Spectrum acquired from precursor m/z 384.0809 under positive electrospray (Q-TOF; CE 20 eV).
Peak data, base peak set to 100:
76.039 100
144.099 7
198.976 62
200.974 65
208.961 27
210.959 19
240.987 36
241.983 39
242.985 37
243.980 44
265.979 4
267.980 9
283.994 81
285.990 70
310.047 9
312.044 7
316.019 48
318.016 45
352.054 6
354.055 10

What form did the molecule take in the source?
[M+H]+
Neutral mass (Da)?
383.0732
MolecularFormula:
C17H22BrNO4
Predicted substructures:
ester; amide; methoxy; benzene ring; aryl bromide
Propose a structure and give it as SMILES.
N(C(=O)COC1CCCC1)C(CC(=O)OC)c1cccc(Br)c1
Substance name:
methyl 3-(3-bromophenyl)-3-[2-(cyclopentyloxy)acetamido]propanoate
